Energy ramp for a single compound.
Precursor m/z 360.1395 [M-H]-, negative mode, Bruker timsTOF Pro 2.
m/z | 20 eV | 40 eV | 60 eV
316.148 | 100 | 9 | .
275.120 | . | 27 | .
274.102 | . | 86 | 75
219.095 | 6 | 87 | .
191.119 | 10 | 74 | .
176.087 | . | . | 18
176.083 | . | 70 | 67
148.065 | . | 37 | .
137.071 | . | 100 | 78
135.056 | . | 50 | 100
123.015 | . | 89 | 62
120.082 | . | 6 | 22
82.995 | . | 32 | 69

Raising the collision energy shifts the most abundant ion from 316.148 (C17H22N3OS-) to 135.056 (C7H7N2O-).
{"formula": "C18H23N3O3S", "smiles": "CC(C)c1noc(C23CCCC2CN(Cc2ccsc2C(=O)O)C3)n1"}
